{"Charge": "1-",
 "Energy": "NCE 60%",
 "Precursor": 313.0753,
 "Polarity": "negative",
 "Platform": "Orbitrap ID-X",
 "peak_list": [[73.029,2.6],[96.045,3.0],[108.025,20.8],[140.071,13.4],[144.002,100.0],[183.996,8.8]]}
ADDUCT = [M-H]-
CANDIDATE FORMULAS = C12H12F2N4O4 (-0.3 ppm), C12H18ClF3N2S (-1.8 ppm), C14H16ClFN2O3 (-2.5 ppm); 32 CHNOPSFCl formulas within 5 ppm
FORMULA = C14H16ClFN2O3
FRAGMENTS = 144.002 C6H4ClFN-, 140.071 C7H10NO2-, 108.025 C6H3FN-
RDBE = 7
GROUPS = carboxylic acid; amide; tertiary amine; benzene ring; pyrrolidine; aryl fluoride; aryl chloride
SMILES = CC1(C(=O)O)CCCN1CC(=O)Nc1ccc(F)cc1Cl
